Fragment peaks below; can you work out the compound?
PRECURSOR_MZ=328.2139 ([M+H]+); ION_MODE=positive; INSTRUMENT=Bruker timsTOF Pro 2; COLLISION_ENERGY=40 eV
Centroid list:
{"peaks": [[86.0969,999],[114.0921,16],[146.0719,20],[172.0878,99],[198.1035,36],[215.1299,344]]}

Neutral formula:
C18H25N5O
Predicted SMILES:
N1(C(=O)CN(C)C(C)C)CCN(c2nncc3ccccc23)CC1
